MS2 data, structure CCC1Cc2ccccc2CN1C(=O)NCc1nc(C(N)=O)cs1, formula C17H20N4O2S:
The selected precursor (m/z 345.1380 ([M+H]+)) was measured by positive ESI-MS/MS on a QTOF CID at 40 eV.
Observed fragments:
# m/z|relative abundance
91.0545|0.10
105.0703|0.18
117.0703|0.28
130.0783|0.07
141.0123|0.07
143.0862|0.06
145.1017|1.00
146.0603|0.03
162.1281|0.12
166.9915|0.65
168.9886|0.04
184.0177|0.05
Collision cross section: 184.5
